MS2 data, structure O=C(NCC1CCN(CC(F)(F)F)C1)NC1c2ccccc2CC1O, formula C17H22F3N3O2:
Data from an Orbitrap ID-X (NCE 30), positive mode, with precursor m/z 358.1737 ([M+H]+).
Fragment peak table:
[133.0647, 617][C9H9O+] [150.0912, 132][C9H12NO+] [164.0681, 92][C7H9F3N+] [166.0838, 70][C7H11F3N+] [183.1104, 149][C7H14F3N2+] [209.0895, 1000][C8H12F3N2O+] [226.1163, 36][C8H15F3N3O+]
